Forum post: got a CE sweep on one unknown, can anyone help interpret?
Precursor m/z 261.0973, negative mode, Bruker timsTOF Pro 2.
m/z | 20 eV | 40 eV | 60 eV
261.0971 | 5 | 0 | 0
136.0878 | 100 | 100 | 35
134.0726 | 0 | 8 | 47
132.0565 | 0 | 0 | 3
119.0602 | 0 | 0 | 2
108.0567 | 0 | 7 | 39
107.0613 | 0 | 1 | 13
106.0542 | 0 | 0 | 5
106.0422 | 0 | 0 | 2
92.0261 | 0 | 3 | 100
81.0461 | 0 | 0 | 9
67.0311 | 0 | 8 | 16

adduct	[M-H]-
fragments	136.0878 C7H10N3-; 134.0726 C7H8N3-; 108.0567 C5H6N3-; 107.0613 C6H7N2-
formula	C10H13F3N4O
smiles	O=C(NCC(F)(F)F)N1CCCC1c1ccn[nH]1
